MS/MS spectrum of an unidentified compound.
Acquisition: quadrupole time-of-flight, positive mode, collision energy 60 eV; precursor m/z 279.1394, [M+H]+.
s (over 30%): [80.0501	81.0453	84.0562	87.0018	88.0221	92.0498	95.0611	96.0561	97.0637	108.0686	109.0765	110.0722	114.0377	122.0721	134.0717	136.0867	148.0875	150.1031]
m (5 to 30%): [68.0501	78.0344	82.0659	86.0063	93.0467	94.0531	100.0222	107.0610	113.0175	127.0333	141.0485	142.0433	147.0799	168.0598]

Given [M+H]+, one obtains M = 279.1394 - 1.0073 = 278.1321 Da.
Within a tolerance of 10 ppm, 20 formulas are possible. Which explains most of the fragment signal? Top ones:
C9H19FN6OS -1.4 ppm, 89%
C12H18N6S +2.7 ppm, 99%
C14H19ClN4 +8.3 ppm, 77%
Of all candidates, C12H18N6S explains the product ions best (+2.7 ppm, RDBE 7).
Major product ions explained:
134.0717 C7H8N3+, loss of C5H11N3S
122.0721 C6H8N3+, loss of C6H11N3S
110.0722 C5H8N3+, loss of C7H11N3S
109.0765 C6H9N2+, loss of C6H10N4S
95.0611 C5H7N2+, loss of C7H12N4S
Fragment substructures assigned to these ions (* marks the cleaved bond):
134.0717 *CCCC(*)c1n[nH]c(C)n1
122.0721 *CCC(*)c1n[nH]c(C)n1
110.0722 *CC(*)c1n[nH]c(C)n1
Compound: 1-(3-ethyl-1,2,4-thiadiazol-5-yl)-2-(5-methyl-1H-1,2,4-triazol-3-yl)piperidine. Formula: C12H18N6S. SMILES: CCc1nsc(N2CCCCC2c2n[nH]c(C)n2)n1.
